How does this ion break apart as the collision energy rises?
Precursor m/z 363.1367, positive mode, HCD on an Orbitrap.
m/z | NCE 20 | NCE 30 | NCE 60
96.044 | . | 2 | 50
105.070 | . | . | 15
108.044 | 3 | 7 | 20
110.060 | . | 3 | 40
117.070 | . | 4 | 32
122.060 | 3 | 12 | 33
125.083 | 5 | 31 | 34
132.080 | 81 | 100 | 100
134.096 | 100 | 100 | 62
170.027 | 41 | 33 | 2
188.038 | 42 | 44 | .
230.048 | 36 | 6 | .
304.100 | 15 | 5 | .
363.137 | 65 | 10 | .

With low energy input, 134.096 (C9H12N+) is the prominent product ion; with high energy input, 132.080 (C9H10N+) is.
1. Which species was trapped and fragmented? [M+H]+
2. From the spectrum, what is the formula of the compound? C18H22N2O4S
3. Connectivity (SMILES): CC(=O)N1CC2(C1)C(C(=O)N1CCc3ccccc3C1)CCS2(=O)=O
